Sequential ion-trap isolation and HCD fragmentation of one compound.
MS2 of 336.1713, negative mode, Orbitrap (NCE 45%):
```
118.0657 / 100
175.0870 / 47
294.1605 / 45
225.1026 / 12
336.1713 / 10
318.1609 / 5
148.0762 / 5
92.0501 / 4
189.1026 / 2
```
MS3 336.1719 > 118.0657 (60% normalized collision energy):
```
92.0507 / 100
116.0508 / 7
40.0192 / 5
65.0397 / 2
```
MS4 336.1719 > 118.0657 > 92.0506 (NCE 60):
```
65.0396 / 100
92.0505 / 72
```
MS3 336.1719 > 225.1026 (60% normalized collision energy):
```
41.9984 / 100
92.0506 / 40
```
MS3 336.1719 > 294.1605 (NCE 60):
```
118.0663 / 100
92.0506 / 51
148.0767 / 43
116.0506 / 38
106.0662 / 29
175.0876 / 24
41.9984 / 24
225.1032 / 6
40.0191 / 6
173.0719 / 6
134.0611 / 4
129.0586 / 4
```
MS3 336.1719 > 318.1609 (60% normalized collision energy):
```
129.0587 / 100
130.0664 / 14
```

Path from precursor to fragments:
C20H22N3O2- -(C12H14N2O2)-> C8H8N- -(C2H2)-> C6H6N-
C20H22N3O2- -(C6H9NO)-> C14H13N2O-
C20H22N3O2- -(C2H2O)-> C18H20N3O-
C20H22N3O2- -(H2O)-> C20H20N3O-
How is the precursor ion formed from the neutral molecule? [M-H]-
Molecular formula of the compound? C20H23N3O2
Structure, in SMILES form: c1(C)ccc(C(=O)N2CCN(c3ccccc3)CC2)cc1NC(C)=O
